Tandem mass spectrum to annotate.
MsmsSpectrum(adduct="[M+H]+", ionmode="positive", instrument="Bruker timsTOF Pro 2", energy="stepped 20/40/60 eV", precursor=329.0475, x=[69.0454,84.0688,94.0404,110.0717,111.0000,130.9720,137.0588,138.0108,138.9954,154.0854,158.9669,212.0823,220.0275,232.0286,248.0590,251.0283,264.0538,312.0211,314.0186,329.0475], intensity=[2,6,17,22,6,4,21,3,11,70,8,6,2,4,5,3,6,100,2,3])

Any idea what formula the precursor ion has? C12H14ClN4O3S+. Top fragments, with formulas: 312.0211 C12H11ClN3O3S+; 110.0717 C5H8N3+; 94.0404 C4H4N3+. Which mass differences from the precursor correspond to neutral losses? H3N (ammonia) to 312.0211. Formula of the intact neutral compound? C12H13ClN4O3S. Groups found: amide; sulfonamide; benzene ring; pyrazole; aryl chloride. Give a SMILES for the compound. CCn1cc(NS(=O)(=O)c2cccc(Cl)c2)c(C(N)=O)n1. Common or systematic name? 4-(3-chlorobenzenesulfonamido)-1-ethyl-1H-pyrazole-3-carboxamide.
